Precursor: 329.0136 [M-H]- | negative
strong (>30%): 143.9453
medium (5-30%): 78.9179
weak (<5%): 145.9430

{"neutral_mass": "330.0215", "formula": "C12H15BrN2O4", "fragments": "143.9453 C4H3BrN-, 78.9179 Br-", "groups": "carboxylic acid; amide; morpholine; aryl bromide", "smiles": "CCn1cc(Br)cc1C(=O)N1CCOCC1C(=O)O", "instrument": "Bruker timsTOF Pro 2", "collision_energy": "60 eV", "ccs": "176.4"}
